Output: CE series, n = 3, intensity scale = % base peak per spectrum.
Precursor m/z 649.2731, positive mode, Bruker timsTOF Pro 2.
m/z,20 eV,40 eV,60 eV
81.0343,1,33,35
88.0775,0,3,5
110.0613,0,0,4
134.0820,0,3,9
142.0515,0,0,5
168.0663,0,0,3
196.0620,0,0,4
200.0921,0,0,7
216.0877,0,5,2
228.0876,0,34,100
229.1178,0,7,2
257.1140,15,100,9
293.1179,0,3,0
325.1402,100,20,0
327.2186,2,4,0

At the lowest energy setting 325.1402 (C15H21N2O6+) is the base peak; at the highest, 228.0876 (C10H14NO5+) is.
{"adduct": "[2M+H]+", "fragments": "325.1402 C15H21N2O6+; 257.1140 C11H17N2O5+; 228.0876 C10H14NO5+; 81.0343 C5H5O+", "formula": "C15H20N2O6", "smiles": "c1ccc(CN2CC(C(=O)N(CCOC)CC(=O)O)CC2=O)o1"}
